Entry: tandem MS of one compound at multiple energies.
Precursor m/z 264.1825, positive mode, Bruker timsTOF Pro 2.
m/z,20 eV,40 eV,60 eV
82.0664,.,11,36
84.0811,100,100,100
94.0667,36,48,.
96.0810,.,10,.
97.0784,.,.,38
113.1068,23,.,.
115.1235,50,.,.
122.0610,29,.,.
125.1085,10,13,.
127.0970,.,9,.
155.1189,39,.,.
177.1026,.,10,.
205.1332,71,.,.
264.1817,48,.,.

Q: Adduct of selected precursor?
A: [M+H]+
Q: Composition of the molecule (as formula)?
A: C13H21N5O
Q: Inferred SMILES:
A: C1CC(NC)CN(C(=O)Cn2cc(C3CC3)nn2)C1
